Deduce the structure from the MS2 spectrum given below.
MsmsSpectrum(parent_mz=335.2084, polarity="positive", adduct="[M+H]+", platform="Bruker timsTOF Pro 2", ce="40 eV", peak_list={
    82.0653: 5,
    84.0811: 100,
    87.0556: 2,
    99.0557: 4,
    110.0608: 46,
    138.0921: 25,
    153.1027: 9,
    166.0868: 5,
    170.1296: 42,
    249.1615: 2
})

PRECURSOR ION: C17H27N4O3+
FORMULA: C17H26N4O3
RDBE: 7
SMILES: O=C(Cc1c(CC)noc1CC)N1CCCC(N2CCNC2=O)C1
